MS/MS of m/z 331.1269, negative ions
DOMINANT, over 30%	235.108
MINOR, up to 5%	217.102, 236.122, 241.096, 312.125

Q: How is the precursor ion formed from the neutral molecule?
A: [M-H]-
Q: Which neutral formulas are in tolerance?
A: C15H19F3N2O3 (-1.8 ppm), C23H21Cl (+3.0 ppm), C10H22F2N4O4S (+3.6 ppm), C12H21ClN6O3 (-6.6 ppm); 60 CHNOPSFCl formulas within 10 ppm
Q: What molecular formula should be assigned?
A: C15H19F3N2O3
Q: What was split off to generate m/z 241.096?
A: C3H6O3
Q: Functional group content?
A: amide; alcohol; pyridine; trifluoromethyl
Q: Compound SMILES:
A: CC(Oc1ncccc1C(=O)NCC1(CCO)CC1)C(F)(F)F
Q: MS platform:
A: Bruker timsTOF Pro 2
Q: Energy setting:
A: 20 eV
Q: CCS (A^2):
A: 171.9
